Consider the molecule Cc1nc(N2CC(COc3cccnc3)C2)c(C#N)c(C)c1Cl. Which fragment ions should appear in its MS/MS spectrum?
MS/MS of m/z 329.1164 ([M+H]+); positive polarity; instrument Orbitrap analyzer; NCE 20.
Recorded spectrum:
strong (>30%): 329.116 [C17H18ClN4O+]
medium (5-30%): 96.044 [C5H6NO+] 148.076 [C9H10NO+] 234.079 [C12H13ClN3+]
weak (<5%): 136.076 [C8H10NO+] 194.048 [C9H9ClN3+]
